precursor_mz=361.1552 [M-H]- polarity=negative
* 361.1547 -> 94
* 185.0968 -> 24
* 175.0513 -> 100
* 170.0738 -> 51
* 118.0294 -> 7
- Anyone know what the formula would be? C22H22N2O3
- Parent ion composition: C22H21N2O3-
- Assigned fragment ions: 185.0968 C13H13O-; 175.0513 C9H7N2O2-; 170.0738 C12H10O-; 118.0294 C7H4NO-
- Canonical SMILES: CNC(=O)c1ccc(NC(=O)C(C)c2ccc3cc(OC)ccc3c2)cc1
- Substance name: 4-[2-(6-methoxynaphthalen-2-yl)propanamido]-N-methylbenzamide
- MS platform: Bruker timsTOF Pro 2
- Which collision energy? 20 eV
- Collision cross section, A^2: 214.7
